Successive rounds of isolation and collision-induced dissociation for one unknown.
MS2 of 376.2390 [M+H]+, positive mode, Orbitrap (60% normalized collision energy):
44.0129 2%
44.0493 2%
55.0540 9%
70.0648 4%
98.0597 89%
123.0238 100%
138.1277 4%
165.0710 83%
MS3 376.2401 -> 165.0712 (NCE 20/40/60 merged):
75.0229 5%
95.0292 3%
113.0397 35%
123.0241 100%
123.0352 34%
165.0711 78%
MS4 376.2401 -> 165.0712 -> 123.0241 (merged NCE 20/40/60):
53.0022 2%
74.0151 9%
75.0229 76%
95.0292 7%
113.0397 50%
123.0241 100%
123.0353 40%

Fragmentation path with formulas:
C21H31FN3O2+ -(C11H21N3O)-> C10H10FO+ -(C3H6)-> C7H4FO+
Formula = C21H30FN3O2
Class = Organooxygen compounds / Carbonyl compounds
Name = Pipamperone
Smiles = NC(=O)C1(N2CCCCC2)CCN(CCCC(=O)c2ccc(F)cc2)CC1
